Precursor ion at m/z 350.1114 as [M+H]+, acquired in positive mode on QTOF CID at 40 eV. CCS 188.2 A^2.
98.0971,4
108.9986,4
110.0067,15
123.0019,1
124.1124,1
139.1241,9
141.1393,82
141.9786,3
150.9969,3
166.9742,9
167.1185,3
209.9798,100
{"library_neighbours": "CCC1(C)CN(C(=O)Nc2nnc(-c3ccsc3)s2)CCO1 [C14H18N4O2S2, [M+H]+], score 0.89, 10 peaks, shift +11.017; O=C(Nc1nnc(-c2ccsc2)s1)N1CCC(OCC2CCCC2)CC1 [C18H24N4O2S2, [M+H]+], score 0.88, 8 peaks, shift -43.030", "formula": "C15H19N5OS2", "fragments": "209.9798 C7H4N3OS2+; 167.1185 C9H15N2O+; 166.9742 C6H3N2S2+; 141.1393 C8H17N2+; 139.1241 C8H15N2+; 98.0971 C6H12N+", "groups": "tertiary amine, urea, piperidine, piperazine, thiophene", "smiles": "O=C(Nc1nnc(-c2ccsc2)s1)N1CCN2CCCCC2C1"}
